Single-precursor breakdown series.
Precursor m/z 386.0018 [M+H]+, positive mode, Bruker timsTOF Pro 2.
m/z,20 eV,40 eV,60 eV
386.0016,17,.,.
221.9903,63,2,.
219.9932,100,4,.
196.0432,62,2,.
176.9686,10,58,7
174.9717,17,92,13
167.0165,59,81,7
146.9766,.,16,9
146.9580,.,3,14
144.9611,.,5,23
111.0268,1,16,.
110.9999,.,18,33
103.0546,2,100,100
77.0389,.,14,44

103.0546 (C8H7+) becomes the base peak at high energy, while 219.9932 (C8H8Cl2NO2+) holds that role at low energy.
Fragments	219.9932 C8H8Cl2NO2+, 196.0432 C9H10NO2S+, 174.9717 C7H5Cl2O+, 167.0165 C8H7O2S+, 146.9766 C6H5Cl2+, 144.9611 C6H3Cl2+, 111.0268 C6H7S+, 110.9999 C6H4Cl+
Formula	C16H13Cl2NO4S
Smiles	O=C(COc1ccc(Cl)cc1Cl)NC1CS(=O)(=O)c2ccccc21
